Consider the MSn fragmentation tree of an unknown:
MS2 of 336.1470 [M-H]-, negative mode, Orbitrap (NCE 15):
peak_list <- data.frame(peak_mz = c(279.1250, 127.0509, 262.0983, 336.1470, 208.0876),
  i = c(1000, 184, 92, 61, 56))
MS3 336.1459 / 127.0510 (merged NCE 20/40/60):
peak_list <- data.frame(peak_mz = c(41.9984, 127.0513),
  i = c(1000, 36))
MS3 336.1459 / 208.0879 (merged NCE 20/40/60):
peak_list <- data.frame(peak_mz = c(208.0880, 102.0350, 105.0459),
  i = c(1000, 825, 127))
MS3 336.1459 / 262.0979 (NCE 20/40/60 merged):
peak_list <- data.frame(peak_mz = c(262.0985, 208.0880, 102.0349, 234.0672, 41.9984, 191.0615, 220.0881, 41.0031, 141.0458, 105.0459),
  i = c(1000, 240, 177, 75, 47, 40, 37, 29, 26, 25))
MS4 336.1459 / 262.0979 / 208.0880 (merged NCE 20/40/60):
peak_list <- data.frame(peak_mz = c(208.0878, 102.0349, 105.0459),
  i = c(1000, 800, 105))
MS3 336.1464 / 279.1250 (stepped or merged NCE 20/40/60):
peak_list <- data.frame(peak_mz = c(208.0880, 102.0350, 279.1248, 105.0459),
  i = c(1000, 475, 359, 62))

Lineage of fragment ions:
C18H18N5O2-, minus C13H11N3 gives C5H7N2O2-
C18H18N5O2-, minus C5H8N2O2 gives C13H10N3-
C18H18N5O2-, minus C2H6N2O gives C16H12N3O-, minus C3H2O gives C13H10N3-
C18H18N5O2-, minus C2H3NO gives C16H15N4O-
{"formula": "C18H19N5O2", "smiles": "CNC(=O)NCCC(=O)Nc1ccc(-n2ncc3ccccc32)cc1"}
